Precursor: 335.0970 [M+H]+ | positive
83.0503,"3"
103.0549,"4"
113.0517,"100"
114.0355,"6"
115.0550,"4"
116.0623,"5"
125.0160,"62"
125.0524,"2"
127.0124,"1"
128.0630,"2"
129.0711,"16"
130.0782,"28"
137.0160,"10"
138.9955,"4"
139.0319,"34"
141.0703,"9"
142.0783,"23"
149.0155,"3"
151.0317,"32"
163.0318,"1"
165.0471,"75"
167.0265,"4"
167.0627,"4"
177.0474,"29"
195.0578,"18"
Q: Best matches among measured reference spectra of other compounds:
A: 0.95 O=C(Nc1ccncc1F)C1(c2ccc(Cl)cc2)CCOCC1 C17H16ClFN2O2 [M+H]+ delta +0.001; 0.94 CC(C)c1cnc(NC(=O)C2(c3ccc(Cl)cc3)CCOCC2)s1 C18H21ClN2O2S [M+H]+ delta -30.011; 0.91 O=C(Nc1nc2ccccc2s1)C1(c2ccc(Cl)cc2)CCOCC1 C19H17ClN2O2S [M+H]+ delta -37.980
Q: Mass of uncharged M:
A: 334.0884
Q: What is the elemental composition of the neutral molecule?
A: C17H16ClFN2O2
Q: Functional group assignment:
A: amide; benzene ring; pyridine; aryl fluoride; aryl chloride
Q: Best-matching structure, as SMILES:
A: O=C(Nc1ccncc1F)C1(c2cccc(Cl)c2)CCOCC1
Q: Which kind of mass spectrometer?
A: Bruker timsTOF Pro 2
Q: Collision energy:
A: 40 eV
